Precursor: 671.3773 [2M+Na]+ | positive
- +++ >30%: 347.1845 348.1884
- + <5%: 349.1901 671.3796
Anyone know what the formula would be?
C19H24N4O
Which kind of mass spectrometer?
Bruker timsTOF Pro 2
Energy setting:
20 eV
Collision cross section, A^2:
243.9
